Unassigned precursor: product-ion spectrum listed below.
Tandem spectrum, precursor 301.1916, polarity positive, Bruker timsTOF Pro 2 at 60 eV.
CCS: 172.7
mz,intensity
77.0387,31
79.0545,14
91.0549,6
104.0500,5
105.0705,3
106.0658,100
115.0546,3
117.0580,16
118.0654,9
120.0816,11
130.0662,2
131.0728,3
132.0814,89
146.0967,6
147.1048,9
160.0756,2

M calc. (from [M+H]+): 301.1916 - 1.0073 = 300.1843 Da
Elemental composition C18H24N2O2 (+1.8 ppm, RDBE 8), picked from 17 formulas within 10 ppm.
Product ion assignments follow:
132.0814 C9H10N+, loss of C9H15NO2
120.0816 C8H10N+, loss of C10H15NO2
118.0654 C8H8N+, loss of C10H17NO2
117.0580 C8H7N+, loss of C10H18NO2
106.0658 C7H8N+, loss of C11H17NO2
79.0545 C6H7+, loss of C12H18N2O2
77.0387 C6H5+, loss of C12H20N2O2; phenyl
Final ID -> c1ccc(C(C)CC)c(N2CC(C(=O)NC3CC3)CC2=O)c1 | C18H24N2O2
